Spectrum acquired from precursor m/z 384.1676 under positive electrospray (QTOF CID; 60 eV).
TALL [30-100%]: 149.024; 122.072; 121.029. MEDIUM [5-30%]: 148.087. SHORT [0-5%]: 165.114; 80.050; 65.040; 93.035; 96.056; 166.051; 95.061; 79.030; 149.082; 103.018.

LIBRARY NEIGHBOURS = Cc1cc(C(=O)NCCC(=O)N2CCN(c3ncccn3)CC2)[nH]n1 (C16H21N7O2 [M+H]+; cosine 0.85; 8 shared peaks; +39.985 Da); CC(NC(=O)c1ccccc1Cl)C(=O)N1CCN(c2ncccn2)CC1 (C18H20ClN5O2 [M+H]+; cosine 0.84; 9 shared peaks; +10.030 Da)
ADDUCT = [M+H]+
FORMULA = C19H21N5O4
FRAGMENTS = 165.114 C8H13N4+; 149.024 C8H5O3+; 148.087 C8H10N3+; 122.072 C6H8N3+; 121.029 C7H5O2+
SMILES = O=C(O)c1cccc(C(=O)NCCC(=O)N2CCN(c3ncccn3)CC2)c1
